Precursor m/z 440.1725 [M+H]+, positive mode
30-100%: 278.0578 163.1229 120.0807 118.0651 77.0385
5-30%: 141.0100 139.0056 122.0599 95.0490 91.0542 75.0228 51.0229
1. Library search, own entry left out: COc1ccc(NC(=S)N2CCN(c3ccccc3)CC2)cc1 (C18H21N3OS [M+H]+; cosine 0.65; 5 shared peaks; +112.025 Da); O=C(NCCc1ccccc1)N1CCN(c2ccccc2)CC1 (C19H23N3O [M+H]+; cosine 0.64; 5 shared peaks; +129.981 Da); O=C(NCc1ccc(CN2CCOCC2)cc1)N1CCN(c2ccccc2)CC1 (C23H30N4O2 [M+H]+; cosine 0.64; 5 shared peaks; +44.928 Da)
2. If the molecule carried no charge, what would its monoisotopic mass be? 439.1663
3. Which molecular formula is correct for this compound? C24H26ClN3O3
4. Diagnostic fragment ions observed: 77.0385 = phenyl
5. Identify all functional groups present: amide, tertiary amine, aniline nitrogen, benzene ring, piperazine, furan, aryl chloride
6. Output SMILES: O=C(COc1ccc(Cl)cc1)NCC(c1ccco1)N1CCN(c2ccccc2)CC1
7. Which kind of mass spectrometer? Orbitrap ID-X, MSn scans merged into one pseudo-MS2
8. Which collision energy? merged NCE 20/30/40/60
